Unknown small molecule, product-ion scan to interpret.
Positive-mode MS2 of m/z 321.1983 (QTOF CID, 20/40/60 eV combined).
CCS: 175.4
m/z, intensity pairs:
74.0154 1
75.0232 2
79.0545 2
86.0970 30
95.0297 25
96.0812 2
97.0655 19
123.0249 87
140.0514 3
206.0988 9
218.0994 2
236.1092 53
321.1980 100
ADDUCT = [M+H]+
FORMULA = C18H25FN2O2
SMILES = C1CCCN(C2(CNC(=O)c3ccc(F)cc3)CCOCC2)C1
